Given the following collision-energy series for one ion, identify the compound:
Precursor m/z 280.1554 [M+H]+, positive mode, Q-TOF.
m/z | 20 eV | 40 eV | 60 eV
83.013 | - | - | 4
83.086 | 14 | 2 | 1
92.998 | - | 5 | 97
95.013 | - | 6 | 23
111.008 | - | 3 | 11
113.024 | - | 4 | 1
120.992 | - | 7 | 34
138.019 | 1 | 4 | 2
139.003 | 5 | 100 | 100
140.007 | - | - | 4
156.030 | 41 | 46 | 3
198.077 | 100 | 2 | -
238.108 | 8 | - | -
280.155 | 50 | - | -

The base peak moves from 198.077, C9H12NO4+, at the lowest energy to 139.003, C6H3O4+, at the highest.
fragments	198.077 C9H12NO4+, 156.030 C6H6NO4+, 139.003 C6H3O4+, 120.992 C6HO3+, 111.008 C5H3O3+, 95.013 C5H3O2+, 92.998 C5HO2+, 83.086 C6H11+
formula	C15H21NO4
smiles	C(=O)(O)c1coc(C(=O)N(C(C)C)C2CC(C)(C)C2)c1
